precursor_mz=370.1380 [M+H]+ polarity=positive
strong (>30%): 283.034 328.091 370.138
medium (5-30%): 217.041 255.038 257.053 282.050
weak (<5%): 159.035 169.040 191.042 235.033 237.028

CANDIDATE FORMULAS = C19H22ClF2NO2 (0.0 ppm), C14H28ClN3O2S2 (-1.1 ppm), C17H18F3N3O3 (+1.9 ppm), C9H23ClF3N7OS (-4.9 ppm), C12H16F5N7O (-7.9 ppm); 94 CHNOPSFCl formulas within 10 ppm
FORMULA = C17H18F3N3O3
FRAGMENTS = 328.091 C14H13F3N3O3+, 283.034 C12H6F3N2O3+, 282.050 C12H7F3N3O2+, 257.053 C11H8F3N2O2+, 255.038 C11H6F3N2O2+, 169.040 C10H5N2O+
GROUPS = carboxylic acid; amide; benzene ring; pyrazole; trifluoromethyl
SMILES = CCN(C(=O)c1ccc(-n2ncc(C(=O)O)c2C(F)(F)F)cc1)C(C)C
INSTRUMENT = Bruker timsTOF Pro 2
COLLISION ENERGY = 20/40/60 eV combined
CCS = 186.3
